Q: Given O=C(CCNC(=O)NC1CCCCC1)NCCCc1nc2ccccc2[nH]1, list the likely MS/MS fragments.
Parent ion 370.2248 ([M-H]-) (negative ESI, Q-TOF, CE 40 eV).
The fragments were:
<5% at m/z 157.077 [C10H9N2-].
5-30% at m/z 245.142 [C13H17N4O-].
>30% at m/z 174.104 [C10H12N3-]	228.114 [C13H14N3O-].
CCS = 189.1
